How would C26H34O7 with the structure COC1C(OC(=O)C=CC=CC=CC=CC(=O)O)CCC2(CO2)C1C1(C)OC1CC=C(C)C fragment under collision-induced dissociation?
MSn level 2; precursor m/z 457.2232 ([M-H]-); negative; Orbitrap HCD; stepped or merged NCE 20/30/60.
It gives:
below 5%: 71.0134,97.0652,105.0705,111.0446,121.0652,123.0443,133.0651,145.0651,147.0443,219.1380,413.2318 | 5-30%: 102.0468,103.0547,123.0808,149.0599,175.0391,457.2221 | above 30% of base peak: 130.0417,131.0494
